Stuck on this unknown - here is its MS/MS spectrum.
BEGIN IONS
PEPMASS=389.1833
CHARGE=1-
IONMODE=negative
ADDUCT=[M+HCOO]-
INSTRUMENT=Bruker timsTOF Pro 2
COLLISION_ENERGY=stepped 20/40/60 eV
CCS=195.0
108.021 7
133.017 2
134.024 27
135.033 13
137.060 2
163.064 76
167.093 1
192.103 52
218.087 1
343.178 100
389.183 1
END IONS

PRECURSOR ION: C19H25N4O5-
FRAGMENTS: 343.178 C18H23N4O3-, 192.103 C11H14NO2-, 163.064 C7H7N4O-
NEUTRAL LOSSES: CH2O2 (formic acid from the adduct) to 343.178
FORMULA: C18H24N4O3
NAME: 3-[(1,3-dimethyl-1H-pyrazol-5-yl)methyl]-1-(6-ethoxy-3,4-dihydro-2H-1-benzopyran-4-yl)urea
SMILES: CCOc1ccc2c(c1)C(NC(=O)NCc1cc(C)nn1C)CCO2
